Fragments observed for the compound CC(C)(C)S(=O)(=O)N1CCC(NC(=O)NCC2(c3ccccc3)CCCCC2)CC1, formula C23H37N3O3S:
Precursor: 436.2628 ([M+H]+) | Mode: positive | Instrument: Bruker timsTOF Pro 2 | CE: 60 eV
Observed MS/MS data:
strong (>30%): 84.0810 91.0545 112.0220
medium (5-30%): 78.0341 79.0414 80.0492 82.0654 95.0606 100.0219 101.1080 105.0705 114.0179 127.0873 129.0485 130.0327
weak (<5%): 81.0698 95.0858 96.0687 99.0916 147.0596
CCS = 198.5
